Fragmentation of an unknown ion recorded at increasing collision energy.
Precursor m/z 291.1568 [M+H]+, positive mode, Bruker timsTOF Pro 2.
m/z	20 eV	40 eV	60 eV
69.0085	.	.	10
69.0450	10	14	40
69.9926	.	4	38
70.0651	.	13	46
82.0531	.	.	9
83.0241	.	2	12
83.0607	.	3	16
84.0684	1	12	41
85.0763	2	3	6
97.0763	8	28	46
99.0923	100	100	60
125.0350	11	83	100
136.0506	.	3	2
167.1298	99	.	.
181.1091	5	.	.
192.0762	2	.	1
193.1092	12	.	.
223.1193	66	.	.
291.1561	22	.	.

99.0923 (C5H11N2+) dominates at low energy and 125.0350 (C5H5N2O2+) at high energy.
Question: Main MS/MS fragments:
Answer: 223.1193 C10H15N4O2+, 193.1092 C9H13N4O+, 167.1298 C8H15N4+, 125.0350 C5H5N2O2+, 99.0923 C5H11N2+, 97.0763 C5H9N2+, 84.0684 C4H8N2+, 83.0607 C4H7N2+
Question: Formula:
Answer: C13H18N6O2
Question: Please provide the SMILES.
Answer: Cc1cc(NC(=O)N2CCN(C)C(c3ncc[nH]3)C2)no1
